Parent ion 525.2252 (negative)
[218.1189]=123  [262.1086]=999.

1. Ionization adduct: [2M-H]-
2. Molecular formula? C14H17NO4
3. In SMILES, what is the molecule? O=C(CC1=CCCCC1)NCc1ccc(C(=O)O)o1
4. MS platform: Bruker timsTOF Pro 2
5. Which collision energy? 20 eV
6. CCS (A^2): 225.9
